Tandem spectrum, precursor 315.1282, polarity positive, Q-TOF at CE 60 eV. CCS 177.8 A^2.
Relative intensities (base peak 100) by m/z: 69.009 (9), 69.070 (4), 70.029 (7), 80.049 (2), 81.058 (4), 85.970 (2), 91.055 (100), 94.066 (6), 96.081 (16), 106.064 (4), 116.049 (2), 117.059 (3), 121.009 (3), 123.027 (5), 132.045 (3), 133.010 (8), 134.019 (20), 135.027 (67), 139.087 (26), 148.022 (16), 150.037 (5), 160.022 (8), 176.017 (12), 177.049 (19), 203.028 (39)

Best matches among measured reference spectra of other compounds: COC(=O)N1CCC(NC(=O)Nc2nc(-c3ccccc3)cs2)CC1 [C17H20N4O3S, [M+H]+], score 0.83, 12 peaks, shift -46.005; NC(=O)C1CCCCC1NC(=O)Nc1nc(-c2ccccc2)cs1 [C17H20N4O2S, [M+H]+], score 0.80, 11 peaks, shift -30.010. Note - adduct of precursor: [M+H]+. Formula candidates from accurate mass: C8H20ClFN8S (+1.6 ppm), C16H18N4OS (+2.5 ppm), C12H24ClFN2O2S (-6.9 ppm); 45 CHNOPSFCl formulas within 10 ppm. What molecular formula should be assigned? C16H18N4OS. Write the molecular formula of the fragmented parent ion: C16H19N4OS+. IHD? 10. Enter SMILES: O=C(NCCN1CC=CC1)Nc1ncc(-c2ccccc2)s1.
